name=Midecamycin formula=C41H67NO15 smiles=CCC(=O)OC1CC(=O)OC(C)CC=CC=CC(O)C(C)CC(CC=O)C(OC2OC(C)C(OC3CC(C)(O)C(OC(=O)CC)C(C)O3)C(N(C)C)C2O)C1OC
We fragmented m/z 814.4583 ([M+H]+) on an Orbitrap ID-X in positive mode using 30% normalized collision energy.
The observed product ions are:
large: 109.0644 [C7H9O+],174.1123 [C8H16NO3+]
medium: 83.0486 [C5H7O+]
